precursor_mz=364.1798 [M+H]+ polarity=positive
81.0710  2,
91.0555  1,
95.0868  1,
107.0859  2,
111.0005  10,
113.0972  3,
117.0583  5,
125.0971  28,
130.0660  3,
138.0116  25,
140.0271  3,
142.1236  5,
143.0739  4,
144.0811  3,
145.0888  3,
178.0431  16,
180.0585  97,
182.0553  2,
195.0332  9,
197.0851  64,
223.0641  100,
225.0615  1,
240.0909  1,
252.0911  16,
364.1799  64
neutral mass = 363.1714
formula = C19H26ClN3O2
precursor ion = C19H27ClN3O2+
smiles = C=C(C)C1OCCC1CNC(=O)NC1CCN(c2cccc(Cl)c2)C1
instrument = Bruker timsTOF Pro 2
collision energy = 20/40/60 eV combined
ccs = 192.4
